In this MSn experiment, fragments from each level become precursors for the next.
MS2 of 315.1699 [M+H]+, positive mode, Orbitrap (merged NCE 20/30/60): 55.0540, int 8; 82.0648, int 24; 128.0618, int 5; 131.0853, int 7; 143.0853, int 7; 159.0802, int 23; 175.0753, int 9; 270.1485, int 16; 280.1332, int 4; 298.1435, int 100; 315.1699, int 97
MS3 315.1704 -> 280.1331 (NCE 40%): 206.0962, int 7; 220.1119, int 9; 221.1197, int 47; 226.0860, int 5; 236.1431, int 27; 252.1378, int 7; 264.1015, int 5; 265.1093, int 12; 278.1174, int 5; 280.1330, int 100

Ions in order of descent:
C18H23N2O3+ -(H5NO)-> C18H18NO2+
formula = C18H22N2O3
class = Coumarins and derivatives
smiles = Cc1ccc2c(CN3CCC(C(N)=O)CC3)cc(=O)oc2c1C
